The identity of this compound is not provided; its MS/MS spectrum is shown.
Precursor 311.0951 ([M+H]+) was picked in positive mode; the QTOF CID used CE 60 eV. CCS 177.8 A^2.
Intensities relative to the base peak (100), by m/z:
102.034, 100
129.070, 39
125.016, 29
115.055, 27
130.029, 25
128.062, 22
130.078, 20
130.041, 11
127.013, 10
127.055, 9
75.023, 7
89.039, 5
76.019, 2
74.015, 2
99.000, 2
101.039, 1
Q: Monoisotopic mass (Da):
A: 310.0873
Q: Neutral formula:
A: C18H15ClN2O
Q: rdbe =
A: 12
Q: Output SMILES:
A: N#Cc1cccc(C(=O)N2CCCC2c2ccc(Cl)cc2)c1
